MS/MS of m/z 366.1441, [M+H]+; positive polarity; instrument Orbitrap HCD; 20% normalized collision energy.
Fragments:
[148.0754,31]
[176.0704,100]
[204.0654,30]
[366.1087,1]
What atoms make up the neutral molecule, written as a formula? C20H19N3O4. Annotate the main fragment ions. 176.0704 C10H10NO2+, 148.0754 C9H10NO+. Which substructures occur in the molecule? lactam, benzene ring. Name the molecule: 4-{[3-(2-ETHOXYPHENYL)-1,2,4-OXADIAZOL-5-YL]METHYL}-2-METHYL-3,4-DIHYDRO-2H-1,4-BENZOXAZIN-3-ONE. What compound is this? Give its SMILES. CCOc1ccccc1-c1noc(CN2C(=O)C(C)Oc3ccccc32)n1.
